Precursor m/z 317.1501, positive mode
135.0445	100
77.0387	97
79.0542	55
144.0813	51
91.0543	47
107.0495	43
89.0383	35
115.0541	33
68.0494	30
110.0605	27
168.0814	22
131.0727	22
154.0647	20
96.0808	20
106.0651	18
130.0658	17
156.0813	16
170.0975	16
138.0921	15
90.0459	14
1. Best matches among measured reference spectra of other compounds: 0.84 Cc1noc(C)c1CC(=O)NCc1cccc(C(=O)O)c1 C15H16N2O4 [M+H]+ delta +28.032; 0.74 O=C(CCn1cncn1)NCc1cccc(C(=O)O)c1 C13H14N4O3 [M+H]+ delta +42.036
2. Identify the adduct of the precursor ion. [M+H]+
3. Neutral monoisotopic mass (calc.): 316.1423
4. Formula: C17H20N2O4
5. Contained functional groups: carboxylic acid, amide, benzene ring
6. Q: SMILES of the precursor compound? O=C(O)c1cccc(CNC(=O)C(C)Cc2c(C)noc2C)c1
7. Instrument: Bruker timsTOF Pro 2
8. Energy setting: 60 eV
9. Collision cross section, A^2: 165.4
